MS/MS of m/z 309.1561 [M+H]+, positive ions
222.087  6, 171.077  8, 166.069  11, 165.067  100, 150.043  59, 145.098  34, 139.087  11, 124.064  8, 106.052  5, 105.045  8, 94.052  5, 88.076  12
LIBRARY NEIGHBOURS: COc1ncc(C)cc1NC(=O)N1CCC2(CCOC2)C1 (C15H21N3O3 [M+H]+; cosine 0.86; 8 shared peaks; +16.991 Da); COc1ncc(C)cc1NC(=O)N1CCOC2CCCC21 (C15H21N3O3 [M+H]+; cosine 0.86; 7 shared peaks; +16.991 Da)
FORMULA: C14H20N4O4
SMILES: COc1ncc(C)cc1NC(=O)NCC(=O)N1CCOCC1
INSTRUMENT: Bruker timsTOF Pro 2
COLLISION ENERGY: stepped 20/40/60 eV
CCS: 179.4
